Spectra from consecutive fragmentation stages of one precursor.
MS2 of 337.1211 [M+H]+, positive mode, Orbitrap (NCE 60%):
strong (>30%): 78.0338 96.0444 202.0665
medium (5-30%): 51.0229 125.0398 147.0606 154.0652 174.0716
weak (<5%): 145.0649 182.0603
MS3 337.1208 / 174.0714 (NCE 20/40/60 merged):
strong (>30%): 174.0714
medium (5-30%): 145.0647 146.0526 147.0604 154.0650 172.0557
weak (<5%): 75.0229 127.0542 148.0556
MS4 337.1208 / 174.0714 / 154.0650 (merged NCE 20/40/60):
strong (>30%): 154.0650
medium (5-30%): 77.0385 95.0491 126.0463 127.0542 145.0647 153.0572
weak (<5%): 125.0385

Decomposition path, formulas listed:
C17H14FN6O+, minus C6H5N5O gives C11H9FN+, minus FH gives C11H8N+
1. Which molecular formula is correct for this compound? C17H13FN6O
2. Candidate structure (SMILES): Fc1cc(CNc2ncnc3[nH]ncc23)ccc1Oc1cccnc1
